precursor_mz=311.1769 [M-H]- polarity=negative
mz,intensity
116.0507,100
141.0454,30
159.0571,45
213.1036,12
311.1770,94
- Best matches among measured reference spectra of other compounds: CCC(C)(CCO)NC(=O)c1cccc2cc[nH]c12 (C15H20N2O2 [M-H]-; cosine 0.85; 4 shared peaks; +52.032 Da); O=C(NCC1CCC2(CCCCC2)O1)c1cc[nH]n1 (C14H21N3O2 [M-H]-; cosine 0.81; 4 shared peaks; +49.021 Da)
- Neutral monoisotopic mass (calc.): 312.1838
- Which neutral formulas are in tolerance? C19H24N2O2 (+1.3 ppm), C17H29O3P (-4.0 ppm), C9H25FN8OS (-4.6 ppm), C18H29ClO2 (-4.6 ppm), C16H28N2O2S (-9.5 ppm); 26 CHNOPSFCl formulas within 10 ppm
- MolecularFormula: C19H24N2O2
- Molecular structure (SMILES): O=C(NC1CCOC2(CCCCC2)C1)c1cccc2cc[nH]c12
- Instrument: Bruker timsTOF Pro 2
- Collision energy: 40 eV
- Collision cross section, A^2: 180.4
